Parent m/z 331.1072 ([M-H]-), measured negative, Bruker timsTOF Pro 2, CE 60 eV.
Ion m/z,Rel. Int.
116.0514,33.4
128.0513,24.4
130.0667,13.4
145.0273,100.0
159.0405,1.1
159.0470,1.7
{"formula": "C18H15F3N2O", "fragments": "145.0273 C7H4F3-, 130.0667 C9H8N-", "groups": "amide, benzene ring, indole, trifluoromethyl", "smiles": "c1ccc(C(F)(F)F)cc1CNC(=O)Cc1c[nH]c2ccccc12"}
